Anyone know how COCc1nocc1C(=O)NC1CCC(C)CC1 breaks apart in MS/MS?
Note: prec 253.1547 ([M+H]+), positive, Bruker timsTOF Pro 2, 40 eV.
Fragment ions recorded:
125.0357;100 "C5H5N2O2+"
95.0247;81 "C4H3N2O+"
97.1019;10 "C7H13+"
67.0295;10 "C3H3N2+"
140.0354;7 "C6H6NO3+"
82.0295;2 "C4H4NO+"
CCS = 160.8
